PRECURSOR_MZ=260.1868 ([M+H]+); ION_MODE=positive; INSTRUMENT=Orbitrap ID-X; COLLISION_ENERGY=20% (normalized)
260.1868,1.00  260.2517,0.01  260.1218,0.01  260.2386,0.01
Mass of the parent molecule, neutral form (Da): 259.1797. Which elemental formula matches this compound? C14H21N5.
